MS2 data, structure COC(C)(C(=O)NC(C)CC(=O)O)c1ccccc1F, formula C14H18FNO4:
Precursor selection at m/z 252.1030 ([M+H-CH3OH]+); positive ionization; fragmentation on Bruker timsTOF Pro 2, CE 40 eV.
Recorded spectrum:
strong (over 30%): 121.0459 | medium (5 to 30%): 91.0557; 101.0397; 138.0699; 164.0876 | weak (up to 5%): 123.0601; 136.0557
Ion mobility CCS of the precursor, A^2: 160.3
